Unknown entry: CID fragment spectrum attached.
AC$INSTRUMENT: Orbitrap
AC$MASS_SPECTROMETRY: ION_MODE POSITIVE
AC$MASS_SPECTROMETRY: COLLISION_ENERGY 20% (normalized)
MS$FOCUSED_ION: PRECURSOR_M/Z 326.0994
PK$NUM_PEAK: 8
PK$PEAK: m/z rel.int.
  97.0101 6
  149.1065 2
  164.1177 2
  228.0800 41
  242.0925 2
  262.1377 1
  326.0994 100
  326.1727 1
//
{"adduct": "[M+H]+", "formula": "C14H19N3O2S2", "smiles": "Cc1ccc(S(=O)(=O)N2CCCC(c3ccn(C)n3)C2)s1"}
